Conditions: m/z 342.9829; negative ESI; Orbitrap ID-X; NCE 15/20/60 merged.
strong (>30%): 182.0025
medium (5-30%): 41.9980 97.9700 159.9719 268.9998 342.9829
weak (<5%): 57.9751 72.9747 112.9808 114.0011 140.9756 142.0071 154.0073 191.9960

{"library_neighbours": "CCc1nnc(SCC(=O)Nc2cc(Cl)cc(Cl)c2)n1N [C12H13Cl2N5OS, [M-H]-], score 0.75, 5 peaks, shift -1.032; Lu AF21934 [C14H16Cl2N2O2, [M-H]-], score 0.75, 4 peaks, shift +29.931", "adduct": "[M-H]-", "neutral_mass": "343.9902", "formula": "C12H10Cl2N4O2S", "precursor_ion": "C12H9Cl2N4O2S-", "fragments": "182.0025 C6H4N3O2S-, 159.9719 C6H4Cl2N-, 72.9747 C2HOS-, 57.9751 CNS-, 41.9980 CNO-", "diagnostic_ions": "41.9980 = cyanate", "smiles": "Cc1n[nH]c(SCC(=O)Nc2c(Cl)cccc2Cl)nc1=O"}
